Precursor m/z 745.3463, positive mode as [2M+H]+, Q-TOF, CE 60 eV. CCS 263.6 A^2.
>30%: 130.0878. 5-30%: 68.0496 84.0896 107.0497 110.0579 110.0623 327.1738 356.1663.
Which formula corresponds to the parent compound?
C20H24N2O5
Deduced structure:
Cc1noc(C)c1COc1ccc(CC(=O)N2CCCCC2C(=O)O)cc1
Common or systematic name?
1-(2-{4-[(3,5-dimethyl-1,2-oxazol-4-yl)methoxy]phenyl}acetyl)piperidine-2-carboxylic acid
